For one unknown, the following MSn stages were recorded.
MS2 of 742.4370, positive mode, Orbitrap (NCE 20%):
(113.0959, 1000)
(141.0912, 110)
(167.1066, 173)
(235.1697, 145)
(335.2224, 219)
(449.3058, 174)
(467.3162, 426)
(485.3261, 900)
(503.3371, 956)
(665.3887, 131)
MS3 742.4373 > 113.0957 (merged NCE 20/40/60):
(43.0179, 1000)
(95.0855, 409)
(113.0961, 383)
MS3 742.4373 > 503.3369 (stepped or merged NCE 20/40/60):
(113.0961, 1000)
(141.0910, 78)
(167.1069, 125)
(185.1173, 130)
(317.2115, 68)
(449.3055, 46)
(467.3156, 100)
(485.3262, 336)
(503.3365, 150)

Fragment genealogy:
C38H64NO13+ -(C31H51NO12)-> C7H13O+
C38H64NO13+ -(C8H17NO7)-> C30H47O6+
Ion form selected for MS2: [M+NH4]+. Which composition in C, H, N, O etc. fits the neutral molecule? C38H60O13. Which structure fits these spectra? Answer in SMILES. CC(=O)OC(C)(C)CCC(=O)C(C)(O)C1C(O)CC2(C)C3CC=C4C(CC(O)C(OC5OC(CO)C(O)C(O)C5O)C4(C)C)C3(C)C(=O)CC12C.
